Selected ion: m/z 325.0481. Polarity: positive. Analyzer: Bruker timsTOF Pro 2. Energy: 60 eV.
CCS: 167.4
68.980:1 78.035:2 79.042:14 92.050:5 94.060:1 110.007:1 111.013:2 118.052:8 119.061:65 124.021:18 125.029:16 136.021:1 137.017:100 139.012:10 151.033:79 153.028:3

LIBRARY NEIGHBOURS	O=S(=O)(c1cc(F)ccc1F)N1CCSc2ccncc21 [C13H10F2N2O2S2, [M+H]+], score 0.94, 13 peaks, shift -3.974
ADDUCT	[M+H]+
FORMULA	C14H13FN2O2S2
FRAGMENTS	137.017 C6H5N2S+; 125.029 C6H7NS+; 124.021 C6H6NS+; 119.061 C7H7N2+; 118.052 C7H6N2+; 79.042 C5H5N+
SMILES	Cc1ccc(S(=O)(=O)N2CCSc3ccncc32)cc1F
